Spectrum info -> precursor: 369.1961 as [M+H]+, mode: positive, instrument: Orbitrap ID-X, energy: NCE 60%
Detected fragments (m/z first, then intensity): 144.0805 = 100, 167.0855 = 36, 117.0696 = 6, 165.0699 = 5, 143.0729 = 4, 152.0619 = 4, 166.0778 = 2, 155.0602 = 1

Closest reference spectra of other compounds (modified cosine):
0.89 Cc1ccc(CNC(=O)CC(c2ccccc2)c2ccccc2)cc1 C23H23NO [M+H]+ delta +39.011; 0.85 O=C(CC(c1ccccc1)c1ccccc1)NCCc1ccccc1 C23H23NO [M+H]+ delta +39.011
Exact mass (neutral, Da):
368.1889
Formula:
C25H24N2O
Chemotaxonomic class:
Benzene and substituted derivatives / Diphenylmethanes
In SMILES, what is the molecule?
O=C(CC(c1ccccc1)c1ccccc1)NCCc1c[nH]c2ccccc12
